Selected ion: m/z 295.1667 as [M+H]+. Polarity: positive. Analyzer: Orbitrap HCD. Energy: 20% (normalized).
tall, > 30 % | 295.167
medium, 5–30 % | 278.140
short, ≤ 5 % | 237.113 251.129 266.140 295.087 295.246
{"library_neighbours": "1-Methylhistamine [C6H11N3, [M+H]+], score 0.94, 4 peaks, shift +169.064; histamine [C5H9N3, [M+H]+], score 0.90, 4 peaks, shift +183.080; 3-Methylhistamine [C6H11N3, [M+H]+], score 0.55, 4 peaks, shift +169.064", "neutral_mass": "294.1593", "formula": "C16H18N6", "fragments": "278.140 C16H16N5+", "smiles": "Cc1cc(-c2ccnc(Nc3cnn(C)c3)n2)ccc1CN"}
